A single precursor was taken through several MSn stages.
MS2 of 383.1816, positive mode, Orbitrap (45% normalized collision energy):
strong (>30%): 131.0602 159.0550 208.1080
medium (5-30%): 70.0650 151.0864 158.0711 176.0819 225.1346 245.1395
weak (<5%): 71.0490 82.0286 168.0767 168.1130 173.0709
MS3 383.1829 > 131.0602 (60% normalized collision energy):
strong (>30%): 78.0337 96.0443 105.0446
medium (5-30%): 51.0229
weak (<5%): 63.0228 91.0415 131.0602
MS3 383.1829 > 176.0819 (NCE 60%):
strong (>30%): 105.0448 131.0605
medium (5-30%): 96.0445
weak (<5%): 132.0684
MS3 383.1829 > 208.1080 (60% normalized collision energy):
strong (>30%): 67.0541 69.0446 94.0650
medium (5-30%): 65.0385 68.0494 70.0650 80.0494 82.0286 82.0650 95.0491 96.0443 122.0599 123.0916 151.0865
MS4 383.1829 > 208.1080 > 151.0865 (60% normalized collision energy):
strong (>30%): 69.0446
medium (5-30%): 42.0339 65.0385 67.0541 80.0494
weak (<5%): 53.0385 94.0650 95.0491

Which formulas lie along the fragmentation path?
C19H23N6O3+ -(C11H16N4O3)-> C8H7N2+
C19H23N6O3+ -(C10H13N3O2)-> C9H10N3O+
C19H23N6O3+ -(C9H9N3O)-> C10H14N3O2+ -(C2H3NO)-> C8H11N2O+
{"adduct": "[M+H]+", "formula": "C19H22N6O3", "smiles": "Cn1c(N2CCC(NC(=O)Cc3cn4ccccc4n3)C2)cc(=O)n(C)c1=O"}
